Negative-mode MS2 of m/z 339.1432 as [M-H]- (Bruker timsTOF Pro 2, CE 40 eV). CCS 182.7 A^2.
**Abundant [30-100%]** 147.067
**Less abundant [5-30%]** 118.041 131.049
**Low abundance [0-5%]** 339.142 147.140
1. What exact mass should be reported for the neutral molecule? 340.1511
2. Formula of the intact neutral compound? C16H19F3N4O
3. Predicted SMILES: O=C(CC1CCC(C(F)(F)F)CC1)NCc1nc2cccnc2[nH]1
4. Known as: N-({3H-imidazo[4,5-b]pyridin-2-yl}methyl)-2-[4-(trifluoromethyl)cyclohexyl]acetamide
